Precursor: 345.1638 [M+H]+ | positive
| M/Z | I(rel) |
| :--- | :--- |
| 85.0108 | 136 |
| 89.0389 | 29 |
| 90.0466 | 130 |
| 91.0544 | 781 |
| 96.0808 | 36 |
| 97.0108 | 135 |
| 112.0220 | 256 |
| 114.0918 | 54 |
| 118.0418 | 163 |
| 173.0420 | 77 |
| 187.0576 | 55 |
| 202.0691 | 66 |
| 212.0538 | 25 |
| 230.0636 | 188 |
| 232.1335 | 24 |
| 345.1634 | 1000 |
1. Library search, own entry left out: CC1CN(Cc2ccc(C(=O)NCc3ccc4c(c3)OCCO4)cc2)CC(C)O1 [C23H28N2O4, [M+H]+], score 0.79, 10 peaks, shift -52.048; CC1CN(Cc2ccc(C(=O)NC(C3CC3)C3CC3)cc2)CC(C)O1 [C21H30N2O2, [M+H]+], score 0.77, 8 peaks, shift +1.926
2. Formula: C19H24N2O2S
3. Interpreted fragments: 230.0636 C13H12NOS+; 202.0691 C12H12NS+; 118.0418 C8H6O+; 112.0220 C5H6NS+; 97.0108 C5H5S+; 91.0544 C7H7+; 90.0466 C7H6+; 85.0108 C4H5S+
4. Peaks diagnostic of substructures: 91.0544 = benzyl/tropylium
5. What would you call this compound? 4-{[4-(hydroxymethyl)piperidin-1-yl]methyl}-N-[(thiophen-3-yl)methyl]benzamide
6. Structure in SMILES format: O=C(NCc1ccsc1)c1ccc(CN2CCC(CO)CC2)cc1
7. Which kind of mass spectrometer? Bruker timsTOF Pro 2
8. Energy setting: 20/40/60 eV combined
9. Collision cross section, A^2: 196.3
